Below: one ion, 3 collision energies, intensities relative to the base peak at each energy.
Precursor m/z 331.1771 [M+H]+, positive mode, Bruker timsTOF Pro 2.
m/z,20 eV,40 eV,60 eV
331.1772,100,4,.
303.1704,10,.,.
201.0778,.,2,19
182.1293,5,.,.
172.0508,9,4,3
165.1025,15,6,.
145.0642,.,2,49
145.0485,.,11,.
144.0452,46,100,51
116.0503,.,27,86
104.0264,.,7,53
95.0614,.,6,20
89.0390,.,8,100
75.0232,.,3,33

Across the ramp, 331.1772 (C17H23N4O3+) is the base peak at the low end and 89.0390 (C7H5+) at the high end.
{"fragments": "201.0778 C10H9N4O+; 144.0452 C9H6NO+; 116.0503 C8H6N+; 89.0390 C7H5+; 75.0232 C6H3+", "formula": "C17H22N4O3", "smiles": "COCC1CN(C(=O)c2ccc(-n3ccnn3)cc2)CC(C)(C)O1"}
